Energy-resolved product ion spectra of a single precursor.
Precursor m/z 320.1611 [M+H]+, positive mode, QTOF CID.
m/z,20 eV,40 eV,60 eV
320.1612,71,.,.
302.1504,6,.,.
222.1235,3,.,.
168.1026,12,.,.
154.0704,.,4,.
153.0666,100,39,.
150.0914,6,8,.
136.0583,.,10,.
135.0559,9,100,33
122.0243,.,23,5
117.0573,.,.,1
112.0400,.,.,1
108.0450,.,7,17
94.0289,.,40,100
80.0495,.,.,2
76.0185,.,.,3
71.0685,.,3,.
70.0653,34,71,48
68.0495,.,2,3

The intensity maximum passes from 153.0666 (C7H9N2O2+) at low energy to 94.0289 (C5H4NO+) at high energy.
Predicted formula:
C16H21N3O4
Name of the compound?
4-{[1-(1-hydroxycyclobutanecarbonyl)pyrrolidin-3-yl]oxy}-N-methylpyridine-2-carboxamide
2D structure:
CNC(=O)c1cc(OC2CCN(C(=O)C3(O)CCC3)C2)ccn1
